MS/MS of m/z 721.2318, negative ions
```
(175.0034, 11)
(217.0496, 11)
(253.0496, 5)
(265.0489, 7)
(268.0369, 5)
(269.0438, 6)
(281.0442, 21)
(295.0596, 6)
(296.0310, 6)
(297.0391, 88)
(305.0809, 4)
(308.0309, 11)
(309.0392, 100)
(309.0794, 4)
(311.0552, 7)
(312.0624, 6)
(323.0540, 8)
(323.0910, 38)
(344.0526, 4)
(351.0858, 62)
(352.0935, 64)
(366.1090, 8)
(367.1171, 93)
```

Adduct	[M+HCOO]-
Formula	C33H40O15
Np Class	Shikimates and Phenylpropanoids; Flavonoids; Flavonols
Smiles	COc1ccc(-c2oc3c(CC=C(C)C)c(OC4OC(CO)C(O)C(O)C4O)cc(O)c3c(=O)c2OC2OC(C)C(O)C(O)C2O)cc1
Name	Icariin
Main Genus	Epimedium
Instrument	Orbitrap ID-X
Collision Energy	60% (normalized)
